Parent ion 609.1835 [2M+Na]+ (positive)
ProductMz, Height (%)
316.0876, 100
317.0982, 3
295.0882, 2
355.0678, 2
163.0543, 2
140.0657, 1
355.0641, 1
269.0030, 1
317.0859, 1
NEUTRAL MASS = 293.0976
FORMULA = C14H13F2N3O2
RDBE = 9
SMILES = N#Cc1c(F)cc(CNC(=O)C2CCCC(=O)N2)cc1F
NAME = N-[(4-cyano-3,5-difluorophenyl)methyl]-6-oxopiperidine-2-carboxamide
INSTRUMENT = Bruker timsTOF Pro 2
COLLISION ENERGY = stepped 20/40/60 eV
CCS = 269.2
